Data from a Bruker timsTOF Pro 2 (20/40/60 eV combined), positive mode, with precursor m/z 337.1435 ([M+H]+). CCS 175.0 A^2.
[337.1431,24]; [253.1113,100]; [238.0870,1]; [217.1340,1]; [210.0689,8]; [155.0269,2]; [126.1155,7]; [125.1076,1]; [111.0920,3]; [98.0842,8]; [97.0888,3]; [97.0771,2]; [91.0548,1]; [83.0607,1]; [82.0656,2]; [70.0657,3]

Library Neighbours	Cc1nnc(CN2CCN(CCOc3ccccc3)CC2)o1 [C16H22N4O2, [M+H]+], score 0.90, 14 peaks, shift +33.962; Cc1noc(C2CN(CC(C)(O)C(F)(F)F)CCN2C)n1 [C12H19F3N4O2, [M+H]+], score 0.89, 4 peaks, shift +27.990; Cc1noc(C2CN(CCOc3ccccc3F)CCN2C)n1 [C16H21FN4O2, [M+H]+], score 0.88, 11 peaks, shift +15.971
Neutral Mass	336.1353
Candidate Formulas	C16H21ClN4O2 (+2.7 ppm), C18H21FO5 (-3.2 ppm), C16H29ClOS2 (+4.1 ppm), C12H25N4O3PS (-6.8 ppm), C9H17F5N6O2 (+8.7 ppm); 63 CHNOPSFCl formulas within 10 ppm
Formula	C16H21ClN4O2
Fragments	253.1113 C13H18ClN2O+, 210.0689 C11H13ClNO+, 98.0842 C5H10N2+
Smiles	Cc1nnc(CN2CCN(CCOc3ccccc3Cl)CC2)o1
